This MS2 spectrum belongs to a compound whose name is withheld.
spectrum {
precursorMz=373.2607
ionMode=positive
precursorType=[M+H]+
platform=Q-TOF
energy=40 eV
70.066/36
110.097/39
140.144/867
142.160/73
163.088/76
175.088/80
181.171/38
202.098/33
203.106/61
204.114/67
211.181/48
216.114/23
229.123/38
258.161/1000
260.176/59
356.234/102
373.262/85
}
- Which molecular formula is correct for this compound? C21H32N4O2
- Detected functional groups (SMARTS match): amide, lactam, tertiary amine, aniline nitrogen, benzene ring, piperazine
- Structure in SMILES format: C(C)(C)(C)CN1CCCC(N2CCN(c3ccc(C(N)=O)cc3)CC2)C1=O
